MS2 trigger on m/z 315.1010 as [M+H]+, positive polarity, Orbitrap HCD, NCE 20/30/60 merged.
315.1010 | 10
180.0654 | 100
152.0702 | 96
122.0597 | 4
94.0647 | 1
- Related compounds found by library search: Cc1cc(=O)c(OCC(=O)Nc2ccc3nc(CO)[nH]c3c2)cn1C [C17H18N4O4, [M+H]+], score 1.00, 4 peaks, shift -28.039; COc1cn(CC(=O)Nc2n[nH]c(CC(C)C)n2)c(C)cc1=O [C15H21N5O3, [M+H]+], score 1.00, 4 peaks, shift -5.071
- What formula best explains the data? C13H18N2O5S
- Main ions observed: 180.0654 C9H10NO3+, 152.0702 C8H10NO2+, 122.0597 C7H8NO+
- Inferred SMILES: COc1cn(CC(=O)NC2CCS(=O)(=O)C2)c(C)cc1=O
